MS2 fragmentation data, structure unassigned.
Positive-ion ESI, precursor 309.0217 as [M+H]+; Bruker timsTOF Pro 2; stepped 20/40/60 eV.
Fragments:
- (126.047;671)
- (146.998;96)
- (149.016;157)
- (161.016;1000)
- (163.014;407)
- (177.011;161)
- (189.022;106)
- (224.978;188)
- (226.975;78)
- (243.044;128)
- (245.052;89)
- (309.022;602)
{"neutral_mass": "308.0135", "precursor_ion": "C12H10ClN4O2S+", "fragments": "245.052 C11H9N4OS+; 224.978 C10H6ClO2S+; 161.016 C10H6Cl+; 146.998 C2H3N4O2S+; 126.047 C10H6+", "formula": "C12H9ClN4O2S", "smiles": "O=S(=O)(Nc1nnc[nH]1)c1ccc(Cl)c2ccccc12"}
